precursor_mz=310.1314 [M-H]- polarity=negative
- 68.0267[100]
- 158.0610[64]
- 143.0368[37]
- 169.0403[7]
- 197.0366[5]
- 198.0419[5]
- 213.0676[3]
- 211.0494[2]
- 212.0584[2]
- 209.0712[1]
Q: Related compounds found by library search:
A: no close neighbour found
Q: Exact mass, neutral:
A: 311.1382
Q: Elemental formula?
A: C16H17N5O2
Q: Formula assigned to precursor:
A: C16H16N5O2-
Q: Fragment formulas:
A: 213.0676 C12H9N2O2-, 197.0366 C11H5N2O2-, 169.0403 C10H5N2O-, 158.0610 C10H8NO-, 68.0267 C2H2N3-
Q: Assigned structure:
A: COc1cc(CNC(=O)C(C)n2cncn2)c2ccccc2n1
Q: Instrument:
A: Bruker timsTOF Pro 2
Q: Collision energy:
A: 40 eV
Q: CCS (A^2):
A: 177.3
